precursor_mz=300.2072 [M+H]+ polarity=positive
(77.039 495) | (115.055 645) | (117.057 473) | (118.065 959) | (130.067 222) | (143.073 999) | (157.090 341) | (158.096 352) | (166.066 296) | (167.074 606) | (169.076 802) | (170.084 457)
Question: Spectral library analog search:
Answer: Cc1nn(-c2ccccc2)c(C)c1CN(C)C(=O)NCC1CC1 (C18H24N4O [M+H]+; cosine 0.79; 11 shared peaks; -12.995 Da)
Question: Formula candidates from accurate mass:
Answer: C18H25N3O (+0.5 ppm), C13H25F4N3 (+4.9 ppm), C17H30ClNO (-5.6 ppm); 10 CHNOPSFCl formulas within 10 ppm
Question: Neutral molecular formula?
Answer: C18H25N3O
Question: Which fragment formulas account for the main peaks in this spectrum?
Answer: 170.084 C11H10N2+, 169.076 C11H9N2+, 167.074 C12H9N+, 166.066 C12H8N+, 77.039 C6H5+
Question: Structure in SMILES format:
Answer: CCOC1CC(NCc2c(C)nn(-c3ccccc3)c2C)C1
Question: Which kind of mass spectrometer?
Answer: Bruker timsTOF Pro 2
Question: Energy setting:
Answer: 60 eV
Question: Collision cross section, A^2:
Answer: 250.7
